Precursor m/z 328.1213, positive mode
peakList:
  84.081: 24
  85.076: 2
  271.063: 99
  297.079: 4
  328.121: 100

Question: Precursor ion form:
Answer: [M+H]+
Question: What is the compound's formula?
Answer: C18H18ClN3O
Question: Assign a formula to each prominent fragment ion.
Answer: 297.079 C17H14ClN2O+; 271.063 C15H12ClN2O+; 84.081 C5H10N+
Question: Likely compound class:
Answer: Benzoxazepines / Dibenzoxazepines
Question: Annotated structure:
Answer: CN1CCN(C2=Nc3ccccc3Oc3ccc(Cl)cc32)CC1
Question: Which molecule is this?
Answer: loxapine
Question: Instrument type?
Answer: Orbitrap ID-X
Question: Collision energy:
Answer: NCE 20%
